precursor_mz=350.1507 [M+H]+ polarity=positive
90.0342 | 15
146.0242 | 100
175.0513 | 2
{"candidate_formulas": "C13H19N9OS (+0.3 ppm), C20H19N3O3 (+2.2 ppm), C18H24NO4P (-2.5 ppm), C15H19F4N3O2 (+6.0 ppm); 64 CHNOPSFCl formulas within 10 ppm", "formula": "C20H19N3O3", "precursor_ion": "C20H20N3O3+", "groups": "amide, benzene ring, pyrimidine", "smiles": "CC1Cc2ccccc2CN1C(=O)Cn1c(=O)[nH]c2ccccc2c1=O", "instrument": "Bruker timsTOF Pro 2", "collision_energy": "60 eV", "ccs": "180.3"}
